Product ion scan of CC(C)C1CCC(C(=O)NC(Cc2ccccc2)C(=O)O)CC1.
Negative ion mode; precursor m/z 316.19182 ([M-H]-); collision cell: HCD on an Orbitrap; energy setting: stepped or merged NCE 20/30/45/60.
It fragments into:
small (<5%): 180.13875 [C11H18NO-]. medium (5-30%): 41.99805 [CNO-] 91.05480 [C7H7-] 147.04456 [C9H7O2-] 164.07099 [C9H10NO2-] 168.13870 [C10H18NO-]. large (>30%): 316.19060 [C19H26NO3-].
